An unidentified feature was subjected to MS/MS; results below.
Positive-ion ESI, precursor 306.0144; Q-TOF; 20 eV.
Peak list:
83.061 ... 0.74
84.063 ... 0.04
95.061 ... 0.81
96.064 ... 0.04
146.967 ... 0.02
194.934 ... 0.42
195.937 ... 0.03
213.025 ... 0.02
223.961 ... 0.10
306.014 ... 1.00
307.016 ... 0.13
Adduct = [M+H]+
Neutral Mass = 305.0059
Fragments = 223.961 C6H7ClNO2S2+, 194.934 C5H4ClO2S2+, 95.061 C5H7N2+, 83.061 C4H7N2+
Formula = C10H12ClN3O2S2
Rdbe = 6
Smiles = Cc1cc(S(=O)(=O)NCc2c[nH]nc2C)sc1Cl
